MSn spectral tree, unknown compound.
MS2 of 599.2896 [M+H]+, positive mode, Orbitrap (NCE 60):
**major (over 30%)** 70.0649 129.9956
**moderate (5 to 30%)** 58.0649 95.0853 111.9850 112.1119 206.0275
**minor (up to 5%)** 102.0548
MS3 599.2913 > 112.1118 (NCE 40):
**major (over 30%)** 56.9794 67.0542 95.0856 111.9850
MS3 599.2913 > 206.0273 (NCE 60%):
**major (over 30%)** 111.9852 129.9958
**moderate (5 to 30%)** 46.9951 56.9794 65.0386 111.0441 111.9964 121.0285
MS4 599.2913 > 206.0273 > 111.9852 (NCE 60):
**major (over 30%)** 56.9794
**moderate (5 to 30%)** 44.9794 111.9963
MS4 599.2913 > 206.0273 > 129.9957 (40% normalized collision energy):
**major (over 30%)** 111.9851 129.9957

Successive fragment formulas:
C31H43N4O6S+ -(C24H29N3O6S)-> C7H14N+
C31H43N4O6S+ -(C21H35N3O4)-> C10H8NO2S+ -(C6H6O)-> C4H2NOS+
Deduce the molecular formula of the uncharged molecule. C31H42N4O6S
Proposed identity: cIAP1 ligand 1
Canonical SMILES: CC(C(=O)NC(C(=O)N1CCCC1c1nc(C(=O)c2cccc(O)c2)cs1)C1CCCCC1)N(C)C(=O)OC(C)(C)C
